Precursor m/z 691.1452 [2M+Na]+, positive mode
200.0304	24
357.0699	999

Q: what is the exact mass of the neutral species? 334.0777. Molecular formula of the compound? C13H13F3N2O5. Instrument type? Bruker timsTOF Pro 2. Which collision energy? 60 eV. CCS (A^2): 236.7.
